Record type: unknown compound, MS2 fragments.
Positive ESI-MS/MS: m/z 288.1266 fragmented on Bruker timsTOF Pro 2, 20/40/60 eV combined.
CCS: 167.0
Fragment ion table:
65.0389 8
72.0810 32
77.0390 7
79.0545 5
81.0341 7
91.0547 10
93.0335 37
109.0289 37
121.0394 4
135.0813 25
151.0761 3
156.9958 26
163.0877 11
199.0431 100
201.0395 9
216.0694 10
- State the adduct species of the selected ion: [M+H]+
- Neutral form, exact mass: 287.1191
- PRECURSOR_FORMULA: C13H22NO4S+
- Deduce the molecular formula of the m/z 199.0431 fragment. C9H11O3S+
- Which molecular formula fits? C13H21NO4S
- Count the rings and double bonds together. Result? 4
- Proposed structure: CCCOc1ccc(S(=O)(=O)NC(CC)CO)cc1
